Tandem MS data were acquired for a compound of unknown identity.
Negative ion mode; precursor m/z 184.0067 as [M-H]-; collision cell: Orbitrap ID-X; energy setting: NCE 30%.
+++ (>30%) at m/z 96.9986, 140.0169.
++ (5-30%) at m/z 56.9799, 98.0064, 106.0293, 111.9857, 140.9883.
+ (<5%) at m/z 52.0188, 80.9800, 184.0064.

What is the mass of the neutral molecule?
185.0147
Which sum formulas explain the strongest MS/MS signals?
140.0169 C6H6NOS-; 98.0064 C4H4NS-; 96.9986 C4H3NS-
Which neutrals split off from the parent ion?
CO2 (carbon dioxide) to 140.0169
Molecular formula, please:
C7H7NO3S
Ring/double-bond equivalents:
5
Structural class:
Organic nitrogen compounds > Organonitrogen compounds > N-arylamides
Which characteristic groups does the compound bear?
carboxylic acid; amide; thiophene
Please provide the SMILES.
CC(=O)Nc1ccc(C(=O)O)s1
